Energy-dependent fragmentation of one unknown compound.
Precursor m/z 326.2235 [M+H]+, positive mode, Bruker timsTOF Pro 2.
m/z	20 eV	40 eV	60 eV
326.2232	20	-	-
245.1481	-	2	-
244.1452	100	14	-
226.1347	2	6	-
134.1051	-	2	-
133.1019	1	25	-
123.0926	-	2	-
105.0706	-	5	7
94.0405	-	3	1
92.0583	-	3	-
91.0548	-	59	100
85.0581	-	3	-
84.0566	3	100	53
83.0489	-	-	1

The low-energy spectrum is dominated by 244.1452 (C14H18N3O+), the high-energy spectrum by 91.0548 (C7H7+).
Q: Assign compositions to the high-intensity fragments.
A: 244.1452 C14H18N3O+, 133.1019 C10H13+, 91.0548 C7H7+, 84.0566 C3H6N3+
Q: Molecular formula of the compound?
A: C20H27N3O
Q: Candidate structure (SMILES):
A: CC(C)C(C(=O)Nc1ccn(C2CCCCC2)n1)c1ccccc1
